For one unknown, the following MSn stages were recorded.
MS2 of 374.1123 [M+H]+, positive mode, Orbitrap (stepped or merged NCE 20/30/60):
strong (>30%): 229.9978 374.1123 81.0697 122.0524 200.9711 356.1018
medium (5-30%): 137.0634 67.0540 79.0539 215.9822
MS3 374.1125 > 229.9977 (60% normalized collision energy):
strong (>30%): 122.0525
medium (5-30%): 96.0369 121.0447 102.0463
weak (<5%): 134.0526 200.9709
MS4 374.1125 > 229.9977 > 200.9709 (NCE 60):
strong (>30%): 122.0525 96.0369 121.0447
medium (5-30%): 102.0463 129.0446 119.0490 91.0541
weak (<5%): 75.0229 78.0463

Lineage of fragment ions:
C17H26BrFNO2+ -(C8H16O2)-> C9H10BrFN+ -(CH3N)-> C8H7BrF+
1. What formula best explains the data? C17H25BrFNO2
2. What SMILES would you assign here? Brc1cc(C(O)CNCC(CO)CC2CCCC2)ccc1F
